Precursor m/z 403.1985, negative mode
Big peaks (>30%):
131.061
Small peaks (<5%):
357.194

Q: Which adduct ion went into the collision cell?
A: [M+HCOO]-
Q: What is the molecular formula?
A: C19H26N4O3
Q: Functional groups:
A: amide; lactam; methoxy; benzene ring; imidazole
Q: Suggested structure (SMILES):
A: COC1CCCCN(CC(=O)NCCn2c(C)nc3ccccc32)C1=O
Q: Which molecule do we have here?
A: 2-(3-methoxy-2-oxoazepan-1-yl)-N-[2-(2-methyl-1H-1,3-benzodiazol-1-yl)ethyl]acetamide
Q: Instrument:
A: Bruker timsTOF Pro 2
Q: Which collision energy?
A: 40 eV
Q: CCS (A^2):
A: 198.5
